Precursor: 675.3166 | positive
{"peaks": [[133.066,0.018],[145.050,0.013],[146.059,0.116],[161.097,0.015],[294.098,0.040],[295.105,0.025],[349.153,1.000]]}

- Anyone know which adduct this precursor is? [2M+Na]+
- Exact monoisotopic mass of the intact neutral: 326.1630
- What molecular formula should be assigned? C19H22N2O3
- Predicted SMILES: O=C(NCc1ccccc1OCC1CC1)c1noc2c1CCCC2
- MS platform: Bruker timsTOF Pro 2
- CE: 60 eV
- Collision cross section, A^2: 265.7
